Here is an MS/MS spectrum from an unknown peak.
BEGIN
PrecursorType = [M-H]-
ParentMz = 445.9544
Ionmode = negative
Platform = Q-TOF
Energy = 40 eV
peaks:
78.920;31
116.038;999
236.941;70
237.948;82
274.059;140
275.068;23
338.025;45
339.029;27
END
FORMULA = C14H9BrF3N5O2S
SMILES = O=S(=O)(Nc1ccc(Br)c(C(F)(F)F)c1)c1cccc(-n2cnnn2)c1
